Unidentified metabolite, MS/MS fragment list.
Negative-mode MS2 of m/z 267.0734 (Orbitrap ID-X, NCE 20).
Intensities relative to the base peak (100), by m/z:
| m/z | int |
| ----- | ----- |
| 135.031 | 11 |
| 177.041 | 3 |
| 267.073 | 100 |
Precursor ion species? [M-H]-
Composition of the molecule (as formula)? C10H12N4O5
Propose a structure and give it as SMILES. OCC1OC(n2ncc3c(O)ncnc32)C(O)C1O
Can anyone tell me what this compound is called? (2R,3S,4R,5R)-2-(hydroxymethyl)-5-(4-hydroxypyrazolo[3,4-d]pyrimidin-1-yl)oxolane-3,4-diol
